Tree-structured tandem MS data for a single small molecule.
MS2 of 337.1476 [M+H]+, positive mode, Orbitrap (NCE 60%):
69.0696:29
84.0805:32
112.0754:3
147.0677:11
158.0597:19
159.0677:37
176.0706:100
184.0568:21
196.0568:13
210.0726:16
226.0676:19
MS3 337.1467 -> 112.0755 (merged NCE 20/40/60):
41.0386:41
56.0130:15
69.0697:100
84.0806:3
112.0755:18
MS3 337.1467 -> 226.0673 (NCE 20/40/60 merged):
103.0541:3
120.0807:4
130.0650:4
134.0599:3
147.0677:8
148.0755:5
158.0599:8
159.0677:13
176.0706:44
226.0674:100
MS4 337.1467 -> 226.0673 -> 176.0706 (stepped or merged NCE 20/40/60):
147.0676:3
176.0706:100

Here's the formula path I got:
C16H19F2N4O2+ -(C10H9F2N3O)-> C6H10NO+
1. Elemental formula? C16H18F2N4O2
2. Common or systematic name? [1-[4-(difluoromethoxy)phenyl]-5-methyltriazol-4-yl]-piperidin-1-ylmethanone
3. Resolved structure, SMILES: n1nn(-c2ccc(OC(F)F)cc2)c(C)c1C(=O)N1CCCCC1
